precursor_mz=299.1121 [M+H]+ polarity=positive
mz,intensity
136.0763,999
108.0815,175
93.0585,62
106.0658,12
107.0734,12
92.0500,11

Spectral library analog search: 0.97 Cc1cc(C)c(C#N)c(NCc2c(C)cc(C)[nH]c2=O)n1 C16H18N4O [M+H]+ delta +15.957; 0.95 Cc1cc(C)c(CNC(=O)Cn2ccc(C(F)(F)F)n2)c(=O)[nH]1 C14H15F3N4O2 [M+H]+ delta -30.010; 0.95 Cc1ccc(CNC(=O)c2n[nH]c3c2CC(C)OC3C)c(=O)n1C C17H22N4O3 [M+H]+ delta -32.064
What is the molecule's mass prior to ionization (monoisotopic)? 298.1041
Possible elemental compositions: C12H20F2O4S (-0.7 ppm), C8H19N4O6P (+2.0 ppm), C13H13F3N4O (+2.3 ppm), C11H10N10O (+3.1 ppm); 39 CHNOPSFCl formulas within 10 ppm
Top-ranked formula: C13H13F3N4O
Structure, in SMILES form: Cc1cc(C)c(CNc2nccc(C(F)(F)F)n2)c(=O)[nH]1
Which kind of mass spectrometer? Bruker timsTOF Pro 2
Energy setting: 40 eV
CCS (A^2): 161.9
